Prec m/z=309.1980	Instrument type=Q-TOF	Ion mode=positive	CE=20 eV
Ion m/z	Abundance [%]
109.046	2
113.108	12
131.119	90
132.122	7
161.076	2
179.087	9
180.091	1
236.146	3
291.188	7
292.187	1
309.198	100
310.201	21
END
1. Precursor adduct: [M+H]+
2. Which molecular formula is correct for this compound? C17H25FN2O2
3. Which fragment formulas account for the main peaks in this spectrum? 291.188 C17H24FN2O+, 236.146 C14H19FNO+, 179.087 C11H12FO+, 131.119 C6H15N2O+, 113.108 C6H13N2+
4. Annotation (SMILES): CC(CC(=O)N1CCN(C)CC1CO)Cc1cccc(F)c1
5. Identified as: 4-(3-fluorophenyl)-1-[2-(hydroxymethyl)-4-methylpiperazin-1-yl]-3-methylbutan-1-one
